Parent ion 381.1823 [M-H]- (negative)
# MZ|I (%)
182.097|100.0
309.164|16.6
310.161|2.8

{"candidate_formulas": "C22H32ClFS (-0.4 ppm), C22H26N2O4 (+0.8 ppm), C15H28F6N2S (+4.8 ppm), C16H28F2N2O6 (-5.1 ppm); 73 CHNOPSFCl formulas within 10 ppm", "formula": "C22H26N2O4", "groups": "carboxylic acid, amide, benzene ring, pyridine", "name": "3-[1-(2-cyclopropyl-6-methylquinolin-4-yl)-N-[(oxolan-2-yl)methyl]formamido]propanoic acid", "smiles": "Cc1ccc2nc(C3CC3)cc(C(=O)N(CCC(=O)O)CC3CCCO3)c2c1", "instrument": "Bruker timsTOF Pro 2", "collision_energy": "40 eV", "ccs": "206.8"}
